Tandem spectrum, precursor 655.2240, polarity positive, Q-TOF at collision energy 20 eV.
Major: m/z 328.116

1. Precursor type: [2M+H]+
2. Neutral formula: C16H16F3NO3
3. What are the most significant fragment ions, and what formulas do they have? 328.116 C16H17F3NO3+
